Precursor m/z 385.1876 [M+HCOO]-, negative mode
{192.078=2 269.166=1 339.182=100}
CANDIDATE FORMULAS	C14H25ClN8 (+1.0 ppm), C19H24N4O2 (-1.6 ppm), C14H27F3N4S (-4.3 ppm), C12H29FN6S2 (+4.4 ppm); 20 CHNOPSFCl formulas within 5 ppm
FORMULA	C19H24N4O2
FRAGMENTS	339.182 C19H23N4O2-
SMILES	CC(C)c1cccc(NC(=O)C2CCCN(c3cn[nH]c(=O)c3)C2)c1
NAME	1-(6-OXO-1,6-DIHYDROPYRIDAZIN-4-YL)-N-[3-(PROPAN-2-YL)PHENYL]PIPERIDINE-3-CARBOXAMIDE
INSTRUMENT	Orbitrap ID-X
COLLISION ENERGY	20% (normalized)
